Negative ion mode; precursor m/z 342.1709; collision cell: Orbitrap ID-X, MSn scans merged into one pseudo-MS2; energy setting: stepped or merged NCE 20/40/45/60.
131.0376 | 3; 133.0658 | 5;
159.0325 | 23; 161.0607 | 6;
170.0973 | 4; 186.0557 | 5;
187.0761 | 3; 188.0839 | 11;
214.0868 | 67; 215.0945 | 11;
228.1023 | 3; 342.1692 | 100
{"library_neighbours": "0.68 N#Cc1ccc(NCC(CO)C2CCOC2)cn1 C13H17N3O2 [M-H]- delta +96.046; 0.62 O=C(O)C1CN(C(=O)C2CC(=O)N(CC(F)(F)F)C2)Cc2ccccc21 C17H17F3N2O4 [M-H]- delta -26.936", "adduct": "[M-H]-", "formula": "C20H25NO4", "name": "Cilomilast", "smiles": "COc1ccc(C2(C#N)CCC(C(=O)O)CC2)cc1OC1CCCC1"}
